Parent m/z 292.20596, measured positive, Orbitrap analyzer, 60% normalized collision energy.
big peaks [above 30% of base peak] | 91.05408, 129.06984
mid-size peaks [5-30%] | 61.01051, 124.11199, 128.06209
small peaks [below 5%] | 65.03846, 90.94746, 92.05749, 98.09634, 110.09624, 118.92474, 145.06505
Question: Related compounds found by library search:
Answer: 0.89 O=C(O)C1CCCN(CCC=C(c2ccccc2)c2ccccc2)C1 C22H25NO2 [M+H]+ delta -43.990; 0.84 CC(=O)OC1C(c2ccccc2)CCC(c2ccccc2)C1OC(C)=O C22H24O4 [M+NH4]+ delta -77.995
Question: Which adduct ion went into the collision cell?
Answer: [M+H-H2O]+
Question: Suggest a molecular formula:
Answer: C21H27NO
Question: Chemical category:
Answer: Benzene and substituted derivatives / Diphenylmethanes
Question: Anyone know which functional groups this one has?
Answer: alcohol, tertiary amine, benzene ring, piperidine
Question: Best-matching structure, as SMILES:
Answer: OC(CCCN1CCCCC1)(c1ccccc1)c1ccccc1
Question: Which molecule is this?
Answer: Diphenidol
